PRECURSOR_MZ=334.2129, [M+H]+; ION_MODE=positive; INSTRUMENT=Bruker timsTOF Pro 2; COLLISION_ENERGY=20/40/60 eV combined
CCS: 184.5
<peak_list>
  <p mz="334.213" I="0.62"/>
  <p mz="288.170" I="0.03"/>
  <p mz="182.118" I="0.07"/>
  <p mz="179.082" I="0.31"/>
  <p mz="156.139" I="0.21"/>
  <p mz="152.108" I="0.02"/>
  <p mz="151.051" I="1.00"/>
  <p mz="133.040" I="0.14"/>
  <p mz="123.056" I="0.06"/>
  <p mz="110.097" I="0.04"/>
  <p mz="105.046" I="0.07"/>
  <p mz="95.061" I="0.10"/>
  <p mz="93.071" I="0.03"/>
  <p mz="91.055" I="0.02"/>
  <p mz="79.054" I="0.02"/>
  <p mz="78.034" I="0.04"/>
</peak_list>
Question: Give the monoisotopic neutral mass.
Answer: 333.2052
Question: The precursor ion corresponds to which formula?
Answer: C18H28N3O3+
Question: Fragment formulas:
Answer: 182.118 C10H16NO2+; 179.082 C9H11N2O2+; 156.139 C9H18NO+; 151.051 C7H7N2O2+; 133.040 C7H5N2O+; 123.056 C6H7N2O+; 105.046 C6H5N2+; 95.061 C5H7N2+
Question: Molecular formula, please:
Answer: C18H27N3O3
Question: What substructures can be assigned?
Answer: urea, pyridine, piperidine
Question: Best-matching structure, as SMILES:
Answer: CCOc1ncc(C)cc1NC(=O)N1CCCC2(CCOCC2)C1
